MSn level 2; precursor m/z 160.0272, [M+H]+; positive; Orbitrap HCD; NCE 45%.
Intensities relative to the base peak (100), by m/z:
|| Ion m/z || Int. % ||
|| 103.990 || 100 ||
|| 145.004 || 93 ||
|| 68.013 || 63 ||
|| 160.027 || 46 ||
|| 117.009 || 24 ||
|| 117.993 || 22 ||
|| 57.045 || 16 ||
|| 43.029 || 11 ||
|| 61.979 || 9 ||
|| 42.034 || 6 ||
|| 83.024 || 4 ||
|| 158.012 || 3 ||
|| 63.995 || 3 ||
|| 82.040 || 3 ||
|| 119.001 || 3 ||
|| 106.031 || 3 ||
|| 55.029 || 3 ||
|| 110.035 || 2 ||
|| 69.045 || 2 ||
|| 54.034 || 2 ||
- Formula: C5H6ClN3O
- SMILES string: c1c(Cl)nnc(N)c1OC
